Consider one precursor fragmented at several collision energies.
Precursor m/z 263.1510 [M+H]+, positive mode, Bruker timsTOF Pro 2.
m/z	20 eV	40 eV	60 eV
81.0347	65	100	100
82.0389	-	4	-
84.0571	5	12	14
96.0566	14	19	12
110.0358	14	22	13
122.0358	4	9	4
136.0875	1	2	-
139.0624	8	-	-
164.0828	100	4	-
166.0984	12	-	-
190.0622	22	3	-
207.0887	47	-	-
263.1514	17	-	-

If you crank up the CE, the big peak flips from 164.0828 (C8H10N3O+) to 81.0347 (C5H5O+).
Fragments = 207.0887 C9H11N4O2+, 190.0622 C9H8N3O2+, 166.0984 C8H12N3O+, 164.0828 C8H10N3O+, 110.0358 C4H4N3O+, 84.0571 C3H6N3+, 81.0347 C5H5O+
Formula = C13H18N4O2
Name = 3-[1-(butan-2-yl)-1H-pyrazol-5-yl]-1-[(furan-3-yl)methyl]urea
Smiles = CCC(C)n1nccc1NC(=O)NCc1ccoc1
